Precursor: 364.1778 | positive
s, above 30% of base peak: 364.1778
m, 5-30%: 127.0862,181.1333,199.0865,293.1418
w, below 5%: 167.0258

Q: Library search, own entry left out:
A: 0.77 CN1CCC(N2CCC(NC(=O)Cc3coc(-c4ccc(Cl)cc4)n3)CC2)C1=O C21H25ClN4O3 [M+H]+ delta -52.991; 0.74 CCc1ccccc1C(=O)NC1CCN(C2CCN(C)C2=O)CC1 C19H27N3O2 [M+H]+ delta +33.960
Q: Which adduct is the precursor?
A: [M+H]+
Q: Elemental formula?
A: C19H26ClN3O2
Q: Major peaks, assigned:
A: 199.0865 C12H11N2O+, 181.1333 C10H17N2O+, 127.0862 C6H11N2O+
Q: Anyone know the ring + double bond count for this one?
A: 8
Q: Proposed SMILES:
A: Cc1cc(Cl)c(C(=O)NC2CCN(C3CCN(C)C3=O)CC2)cc1C
Q: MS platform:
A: Orbitrap ID-X
Q: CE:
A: NCE 20%
